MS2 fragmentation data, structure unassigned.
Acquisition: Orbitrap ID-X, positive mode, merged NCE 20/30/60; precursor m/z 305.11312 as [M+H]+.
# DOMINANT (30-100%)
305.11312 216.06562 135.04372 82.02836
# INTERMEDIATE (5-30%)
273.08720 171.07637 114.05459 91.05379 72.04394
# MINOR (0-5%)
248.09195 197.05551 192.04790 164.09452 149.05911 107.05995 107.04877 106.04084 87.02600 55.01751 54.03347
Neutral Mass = 304.1059
Precursor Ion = C15H17N2O5+
Fragments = 273.08720 C14H13N2O4+; 216.06562 C12H10NO3+; 135.04372 C8H7O2+
Neutral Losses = CH4O (methanol) to 273.08720
Formula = C15H16N2O5
Rdbe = 9
Groups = ester; methoxy; benzene ring; pyrimidine
Smiles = C(=O)(OC)c1cc(C)ccc1Oc1cc(=O)n(C)c(=O)n1C
